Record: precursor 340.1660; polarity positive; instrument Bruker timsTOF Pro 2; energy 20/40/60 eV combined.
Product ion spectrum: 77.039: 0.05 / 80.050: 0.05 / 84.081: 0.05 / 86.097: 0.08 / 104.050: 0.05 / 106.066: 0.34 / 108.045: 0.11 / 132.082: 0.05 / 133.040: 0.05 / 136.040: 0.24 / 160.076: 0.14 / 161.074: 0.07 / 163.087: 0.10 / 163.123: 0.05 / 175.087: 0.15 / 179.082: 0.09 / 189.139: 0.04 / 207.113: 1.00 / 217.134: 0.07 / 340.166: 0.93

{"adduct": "[M+H]+", "formula": "C19H21N3O3", "smiles": "CCN(Cc1ncccc1C(=O)O)C1CCN(c2ccccc2)C1=O"}
